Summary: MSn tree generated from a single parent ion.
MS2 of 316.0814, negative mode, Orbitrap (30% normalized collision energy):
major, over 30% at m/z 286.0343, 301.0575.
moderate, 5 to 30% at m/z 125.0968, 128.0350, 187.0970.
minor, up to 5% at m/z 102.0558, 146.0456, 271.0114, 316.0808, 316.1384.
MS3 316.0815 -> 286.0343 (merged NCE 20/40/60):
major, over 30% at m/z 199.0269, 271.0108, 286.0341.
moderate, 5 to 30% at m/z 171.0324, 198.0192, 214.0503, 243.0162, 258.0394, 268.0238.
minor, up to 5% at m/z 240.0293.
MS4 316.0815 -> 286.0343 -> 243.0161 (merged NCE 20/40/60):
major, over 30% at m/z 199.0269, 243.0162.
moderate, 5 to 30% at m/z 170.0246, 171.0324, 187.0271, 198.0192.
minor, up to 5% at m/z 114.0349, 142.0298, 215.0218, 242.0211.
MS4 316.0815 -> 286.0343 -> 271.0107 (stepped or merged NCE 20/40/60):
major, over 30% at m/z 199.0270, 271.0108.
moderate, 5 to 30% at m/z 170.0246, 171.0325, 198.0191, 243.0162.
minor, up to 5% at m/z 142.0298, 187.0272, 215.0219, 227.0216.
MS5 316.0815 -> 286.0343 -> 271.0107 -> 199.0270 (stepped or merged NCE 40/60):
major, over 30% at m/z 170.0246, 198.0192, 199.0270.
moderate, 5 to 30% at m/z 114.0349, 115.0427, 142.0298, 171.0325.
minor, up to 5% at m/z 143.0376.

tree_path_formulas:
C16H14NO6- -(C2H6)-> C14H8NO6- -(C2H3O)-> C12H5NO5-
C16H14NO6- -(C2H6)-> C14H8NO6- -(CH3)-> C13H5NO6-
adduct	[M-H]-
formula	C16H15NO6
np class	Alkaloids / Anthranilic acid alkaloids / Acridone alkaloids
smiles	COc1c(O)ccc2c(=O)c3c(O)cc(O)c(OC)c3n(C)c12
name	buxifoliadine-H
main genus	Atalantia
